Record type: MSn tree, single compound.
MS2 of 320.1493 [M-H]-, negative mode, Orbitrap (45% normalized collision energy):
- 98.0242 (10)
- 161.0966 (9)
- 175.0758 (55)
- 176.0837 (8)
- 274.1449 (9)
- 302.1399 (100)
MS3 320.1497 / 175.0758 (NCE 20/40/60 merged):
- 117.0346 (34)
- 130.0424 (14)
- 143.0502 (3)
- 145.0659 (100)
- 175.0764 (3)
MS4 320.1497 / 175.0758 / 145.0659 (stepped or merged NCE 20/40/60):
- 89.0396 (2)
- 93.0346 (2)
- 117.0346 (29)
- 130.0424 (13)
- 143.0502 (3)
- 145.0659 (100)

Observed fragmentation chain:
C17H22NO5-, minus C6H11NO3 gives C11H11O2-, minus CH2O gives C10H9O-
FORMULA: C17H23NO5
SMILES: COc1ccc(C2(CNC(=O)CCC(=O)O)CCOCC2)cc1
